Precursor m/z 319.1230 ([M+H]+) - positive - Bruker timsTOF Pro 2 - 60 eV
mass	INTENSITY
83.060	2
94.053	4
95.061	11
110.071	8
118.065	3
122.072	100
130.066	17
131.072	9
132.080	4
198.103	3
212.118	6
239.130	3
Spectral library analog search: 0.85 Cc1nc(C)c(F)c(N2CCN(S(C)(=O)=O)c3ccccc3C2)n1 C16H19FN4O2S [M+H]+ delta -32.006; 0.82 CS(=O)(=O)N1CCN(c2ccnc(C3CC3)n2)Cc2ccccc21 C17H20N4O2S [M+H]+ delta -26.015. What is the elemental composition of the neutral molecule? C15H18N4O2S. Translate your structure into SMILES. Cc1cc(N2CCN(S(C)(=O)=O)c3ccccc3C2)ncn1. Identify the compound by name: 1-methanesulfonyl-4-(6-methylpyrimidin-4-yl)-2,3,4,5-tetrahydro-1H-1,4-benzodiazepine.
